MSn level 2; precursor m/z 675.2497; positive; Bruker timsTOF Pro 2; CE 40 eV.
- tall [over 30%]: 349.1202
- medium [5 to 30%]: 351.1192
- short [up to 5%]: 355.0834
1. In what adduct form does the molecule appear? [2M+Na]+
2. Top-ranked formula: C15H22N2O4S
